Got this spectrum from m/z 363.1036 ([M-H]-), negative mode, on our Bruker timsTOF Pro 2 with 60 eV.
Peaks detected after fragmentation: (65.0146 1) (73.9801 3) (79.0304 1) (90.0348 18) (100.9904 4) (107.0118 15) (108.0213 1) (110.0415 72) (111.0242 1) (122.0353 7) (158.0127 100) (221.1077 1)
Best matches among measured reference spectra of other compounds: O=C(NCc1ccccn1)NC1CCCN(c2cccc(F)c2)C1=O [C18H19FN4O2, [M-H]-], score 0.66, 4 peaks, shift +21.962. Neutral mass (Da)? 364.1102. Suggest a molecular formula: C17H18ClFN4O2. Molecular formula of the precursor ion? C17H17ClFN4O2-. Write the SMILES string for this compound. Cn1ncc(N2CCC(C(=O)Nc3cccc(F)c3)CC2)c(Cl)c1=O.
